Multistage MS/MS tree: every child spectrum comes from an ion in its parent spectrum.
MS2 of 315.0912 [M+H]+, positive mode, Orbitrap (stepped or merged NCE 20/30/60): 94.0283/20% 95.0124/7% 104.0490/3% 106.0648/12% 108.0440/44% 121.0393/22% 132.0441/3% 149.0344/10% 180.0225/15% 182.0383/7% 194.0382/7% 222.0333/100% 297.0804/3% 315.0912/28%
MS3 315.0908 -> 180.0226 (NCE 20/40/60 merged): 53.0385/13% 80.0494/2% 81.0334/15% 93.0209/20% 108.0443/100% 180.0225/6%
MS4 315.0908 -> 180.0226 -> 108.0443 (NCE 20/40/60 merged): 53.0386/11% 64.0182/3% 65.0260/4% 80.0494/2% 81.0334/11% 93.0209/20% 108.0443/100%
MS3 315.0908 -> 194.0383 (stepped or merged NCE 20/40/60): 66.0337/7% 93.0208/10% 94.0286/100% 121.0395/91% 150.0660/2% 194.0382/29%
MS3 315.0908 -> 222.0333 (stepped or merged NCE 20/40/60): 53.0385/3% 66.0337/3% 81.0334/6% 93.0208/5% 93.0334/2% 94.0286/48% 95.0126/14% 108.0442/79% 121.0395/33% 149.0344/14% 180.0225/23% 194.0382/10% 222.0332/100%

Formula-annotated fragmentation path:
C15H15N4O2S+ -(C8H9NO)-> C7H6N3OS+
C15H15N4O2S+ -(C7H7NO)-> C8H8N3OS+
C15H15N4O2S+ -(C6H7N)-> C9H8N3O2S+
- Give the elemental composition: C15H14N4O2S
- Best-matching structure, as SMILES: Cn1c(SCC(=O)Nc2ccccc2)nnc1-c1ccco1
